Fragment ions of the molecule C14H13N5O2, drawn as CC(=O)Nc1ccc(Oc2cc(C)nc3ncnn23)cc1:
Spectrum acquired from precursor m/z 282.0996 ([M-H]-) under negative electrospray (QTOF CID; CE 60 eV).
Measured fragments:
149.047  999 [C6H5N4O-]
133.054  147
106.028  114 [C6H4NO-]
103.042  127 [C7H5N-]
Collision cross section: 185.4
